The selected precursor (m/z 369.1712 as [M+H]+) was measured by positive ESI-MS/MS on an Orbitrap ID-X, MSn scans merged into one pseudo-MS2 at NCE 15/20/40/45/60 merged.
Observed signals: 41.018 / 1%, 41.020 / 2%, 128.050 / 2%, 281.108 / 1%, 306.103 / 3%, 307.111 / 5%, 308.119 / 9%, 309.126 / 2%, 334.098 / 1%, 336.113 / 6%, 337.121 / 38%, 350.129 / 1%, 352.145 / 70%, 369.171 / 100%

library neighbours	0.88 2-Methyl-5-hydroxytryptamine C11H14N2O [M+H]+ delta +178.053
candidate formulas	C23H20N4O (+0.6 ppm), C15H30ClN2O4P (+2.0 ppm), C20H21FN4O2 (-2.5 ppm), C14H26ClF5N2O (-4.0 ppm); 39 CHNOPSFCl formulas within 5 ppm
formula	C23H20N4O
fragments	352.145 C23H18N3O+; 337.121 C22H15N3O+; 336.113 C22H14N3O+; 308.119 C21H14N3+
smiles	c1nc2cc(-c3ccncc3)ccc2c(Nc2ccc(C)c(C)c2)c1C(N)=O
name	cFMS Receptor Inhibitor II
